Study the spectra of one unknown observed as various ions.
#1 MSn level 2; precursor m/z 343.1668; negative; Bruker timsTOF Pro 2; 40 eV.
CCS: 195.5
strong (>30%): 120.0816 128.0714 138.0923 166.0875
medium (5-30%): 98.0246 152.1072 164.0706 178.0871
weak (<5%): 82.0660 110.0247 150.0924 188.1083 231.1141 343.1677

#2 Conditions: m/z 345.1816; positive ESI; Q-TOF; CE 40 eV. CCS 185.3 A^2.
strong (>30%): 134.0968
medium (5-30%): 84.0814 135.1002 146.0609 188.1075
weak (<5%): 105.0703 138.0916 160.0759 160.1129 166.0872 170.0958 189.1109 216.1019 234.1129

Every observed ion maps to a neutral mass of 344.1741 from 343.1668 as [M-H]-; 344.1743 from 345.1816 as [M+H]+.
formula: C19H24N2O4
fragments: from the [M+H]+ precursor, 188.1075 C12H14NO+; 146.0609 C9H8NO+; 134.0968 C9H12N+; 105.0703 C8H9+; 84.0814 C5H10N+
smiles: C(=O)(O)C1(NC(=O)C2CC(=O)N(c3cccc(C)c3C)C2)CCCC1
